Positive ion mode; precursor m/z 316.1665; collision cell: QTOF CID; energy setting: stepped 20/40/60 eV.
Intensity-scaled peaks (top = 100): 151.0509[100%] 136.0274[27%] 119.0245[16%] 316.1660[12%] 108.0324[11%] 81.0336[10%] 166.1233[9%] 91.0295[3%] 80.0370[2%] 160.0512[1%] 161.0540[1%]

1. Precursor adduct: [M+H]+
2. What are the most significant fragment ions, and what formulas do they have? 166.1233 C10H16NO+; 151.0509 C7H7N2O2+; 136.0274 C6H4N2O2+; 119.0245 C6H3N2O+; 108.0324 C5H4N2O+; 91.0295 C5H3N2+; 81.0336 C5H5O+
3. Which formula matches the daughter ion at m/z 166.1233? C10H16NO+
4. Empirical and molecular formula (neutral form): C17H21N3O3
5. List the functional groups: methoxy, urea, pyridine, furan
6. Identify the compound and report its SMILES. N(Cc1ccco1)(C(=O)Nc1ccc(OC)nc1)C1CCCC1
